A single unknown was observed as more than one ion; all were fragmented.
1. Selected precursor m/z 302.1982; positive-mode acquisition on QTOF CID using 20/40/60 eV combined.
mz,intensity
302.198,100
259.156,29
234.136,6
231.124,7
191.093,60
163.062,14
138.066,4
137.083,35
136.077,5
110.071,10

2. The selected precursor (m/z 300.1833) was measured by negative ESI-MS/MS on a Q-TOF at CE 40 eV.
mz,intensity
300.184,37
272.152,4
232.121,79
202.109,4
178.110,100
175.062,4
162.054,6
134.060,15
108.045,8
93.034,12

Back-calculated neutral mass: 301.1909 from 302.1982 as [M+H]+, 301.1906 from 300.1833 as [M-H]-.
{"formula": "C16H23N5O", "fragments": "from the [M+H]+ precursor, 259.156 C14H19N4O+, 231.124 C12H15N4O+, 191.093 C9H11N4O+, 163.062 C7H7N4O+, 137.083 C6H9N4+", "smiles": "O=C(Nc1cnc(N2CCNCC2)nc1)C1CCC12CCC2"}
